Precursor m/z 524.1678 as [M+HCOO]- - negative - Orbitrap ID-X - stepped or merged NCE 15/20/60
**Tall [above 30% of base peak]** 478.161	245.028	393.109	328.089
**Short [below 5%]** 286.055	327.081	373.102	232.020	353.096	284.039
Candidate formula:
C23H25ClF3N5O
Q: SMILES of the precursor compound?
CC(C)NC(=O)N1CCC(N=C2Nc3cc(F)ccc3N(CC(F)F)c3ccc(Cl)cc32)C1
Title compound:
NVS-PAK1-1
